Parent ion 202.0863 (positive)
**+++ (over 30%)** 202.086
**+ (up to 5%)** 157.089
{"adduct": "[M+H]+", "neutral_mass": "201.0790", "formula": "C12H11NO2", "smiles": "CC(C(=O)O)c1cnc2ccccc2c1", "name": "2-(quinolin-3-yl)propanoic acid", "instrument": "Orbitrap ID-X", "collision_energy": "NCE 20%"}
